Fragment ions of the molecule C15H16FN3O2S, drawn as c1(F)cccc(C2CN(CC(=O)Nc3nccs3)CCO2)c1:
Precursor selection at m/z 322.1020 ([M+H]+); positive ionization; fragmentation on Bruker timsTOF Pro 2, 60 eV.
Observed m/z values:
abundant, > 30 %	103.055 / 109.045 [C7H6F+] / 136.056 [C8H7FN+] / 148.056 [C9H7FN+]
less abundant, 5–30 %	127.055 [C10H7+] / 135.049 / 149.063 / 164.088 [C10H11FN+]
CCS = 176.0
